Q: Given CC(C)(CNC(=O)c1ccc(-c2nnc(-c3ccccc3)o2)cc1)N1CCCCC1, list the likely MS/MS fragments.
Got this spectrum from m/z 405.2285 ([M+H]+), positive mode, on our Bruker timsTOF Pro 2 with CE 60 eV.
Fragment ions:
77.039 <10>; 86.097 <30>; 90.034 <63>; 105.034 <57>; 118.029 <27>; 146.024 <11>; 146.036 <5>; 164.062 <18>; 165.070 <95>; 193.066 <9>; 221.071 <19>; 249.066 <100>
CCS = 212.8
